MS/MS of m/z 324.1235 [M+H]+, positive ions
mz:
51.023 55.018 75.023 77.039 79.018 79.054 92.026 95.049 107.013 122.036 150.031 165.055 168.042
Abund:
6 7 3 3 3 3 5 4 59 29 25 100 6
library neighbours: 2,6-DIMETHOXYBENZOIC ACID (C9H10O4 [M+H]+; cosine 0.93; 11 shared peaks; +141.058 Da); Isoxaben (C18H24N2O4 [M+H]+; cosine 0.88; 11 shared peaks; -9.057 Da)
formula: C19H17NO4
diagnostic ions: 77.039 = phenyl
groups: ester; methoxy; benzene ring; pyridine
smiles: COc1cccc(OC)c1C(=O)Oc1cccc2ccc(C)nc12
name: GNF-Pf-1456
instrument: Orbitrap ID-X, MSn scans merged into one pseudo-MS2
collision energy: stepped or merged NCE 15/20/40/60
